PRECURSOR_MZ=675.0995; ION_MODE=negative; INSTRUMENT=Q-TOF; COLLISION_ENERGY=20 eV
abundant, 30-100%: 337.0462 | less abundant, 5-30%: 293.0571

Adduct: [2M-H]-
Formula: C15H12F2N2O3S
